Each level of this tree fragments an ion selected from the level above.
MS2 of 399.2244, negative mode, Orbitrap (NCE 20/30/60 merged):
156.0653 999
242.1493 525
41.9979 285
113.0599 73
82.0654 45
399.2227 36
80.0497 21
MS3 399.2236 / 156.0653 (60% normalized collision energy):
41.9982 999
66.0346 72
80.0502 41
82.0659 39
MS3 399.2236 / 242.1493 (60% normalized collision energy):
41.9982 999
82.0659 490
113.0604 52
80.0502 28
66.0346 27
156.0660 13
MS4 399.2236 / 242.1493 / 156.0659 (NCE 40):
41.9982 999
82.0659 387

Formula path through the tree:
C18H31N4O6-, minus C7H11NO3 gives C11H20N3O3-, minus C4H10N2 gives C7H10NO3-
Identify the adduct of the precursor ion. [M-H]-. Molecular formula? C18H32N4O6. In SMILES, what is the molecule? CC(CC)C(NC(=O)N1CCN(C(=O)NC(C(=O)O)C(C)CC)CC1)C(=O)O.
